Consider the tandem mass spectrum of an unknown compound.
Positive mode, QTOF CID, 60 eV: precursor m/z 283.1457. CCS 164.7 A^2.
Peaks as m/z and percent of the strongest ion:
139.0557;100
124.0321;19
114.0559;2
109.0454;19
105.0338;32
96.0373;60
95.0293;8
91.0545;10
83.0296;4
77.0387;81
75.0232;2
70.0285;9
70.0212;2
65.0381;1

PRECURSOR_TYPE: [M+H]+. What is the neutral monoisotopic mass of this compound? 282.1380. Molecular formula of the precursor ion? C14H20FN2O3+. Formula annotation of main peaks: 139.0557 C8H8FO+; 124.0321 C7H5FO+; 105.0338 C7H5O+; 96.0373 C6H5F+; 77.0387 C6H5+. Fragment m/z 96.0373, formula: C6H5F+. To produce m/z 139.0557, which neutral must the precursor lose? C6H12N2O2. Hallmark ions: 109.0454 = fluorobenzyl; 91.0545 = benzyl/tropylium; 77.0387 = phenyl. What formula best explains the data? C14H19FN2O3. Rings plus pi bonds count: 6. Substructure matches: methoxy; urea; benzene ring; morpholine; aryl fluoride. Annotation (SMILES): c1cc(CN(C)C(=O)N2CCOCC2)cc(F)c1OC.
